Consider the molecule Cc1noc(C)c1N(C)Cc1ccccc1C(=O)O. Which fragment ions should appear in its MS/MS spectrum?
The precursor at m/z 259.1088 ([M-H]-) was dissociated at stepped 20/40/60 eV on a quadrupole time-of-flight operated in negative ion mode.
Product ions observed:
91.056:23[C7H7-] 130.043:11[C9H6O-] 131.047:25 132.082:4[C9H10N-] 134.037:5[C8H6O2-] 144.045:6[C9H6NO-] 146.061:21[C9H8NO-] 148.077:10[C9H10NO-] 158.061:100 159.032:5 172.052:3 174.056:12 176.072:97 199.087:6[C12H11N2O-] 200.072:18 259.109:12[C14H15N2O3-]
CCS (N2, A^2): 160.3
